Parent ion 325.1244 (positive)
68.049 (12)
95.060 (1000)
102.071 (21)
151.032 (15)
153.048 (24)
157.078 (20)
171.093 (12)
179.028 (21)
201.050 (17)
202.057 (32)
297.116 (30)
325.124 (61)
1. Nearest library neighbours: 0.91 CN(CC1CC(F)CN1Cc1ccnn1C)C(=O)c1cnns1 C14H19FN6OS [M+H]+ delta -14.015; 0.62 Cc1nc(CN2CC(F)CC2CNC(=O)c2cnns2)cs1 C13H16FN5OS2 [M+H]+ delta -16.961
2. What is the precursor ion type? [M+H]+
3. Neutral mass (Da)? 324.1169
4. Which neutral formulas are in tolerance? C13H17FN6OS (+0.8 ppm), C12H21FN2O5S (+4.9 ppm), C9H17FN6O6 (-6.9 ppm), C11H20F4O6 (-7.6 ppm); 58 CHNOPSFCl formulas within 10 ppm
5. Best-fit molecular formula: C13H17FN6OS
6. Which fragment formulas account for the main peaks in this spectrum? 95.060 C5H7N2+
7. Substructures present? amide; tertiary amine; pyrrolidine; pyrazole
8. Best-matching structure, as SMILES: Cn1nccc1CN1CC(F)CC1CNC(=O)c1cnns1
9. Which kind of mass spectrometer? Bruker timsTOF Pro 2
10. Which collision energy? 20/40/60 eV combined
11. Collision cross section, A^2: 171.2
